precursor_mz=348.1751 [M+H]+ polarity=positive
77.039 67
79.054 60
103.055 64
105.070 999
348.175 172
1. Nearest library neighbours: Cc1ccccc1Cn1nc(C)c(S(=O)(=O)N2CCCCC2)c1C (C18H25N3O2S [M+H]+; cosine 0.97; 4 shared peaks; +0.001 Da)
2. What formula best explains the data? C18H25N3O2S
3. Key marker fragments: 77.039 = phenyl
4. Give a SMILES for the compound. N(CC)(C1CC1)S(=O)(=O)c1c(C)nn(Cc2ccccc2C)c1C
5. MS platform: Bruker timsTOF Pro 2
6. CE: stepped 20/40/60 eV
7. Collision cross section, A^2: 180.4
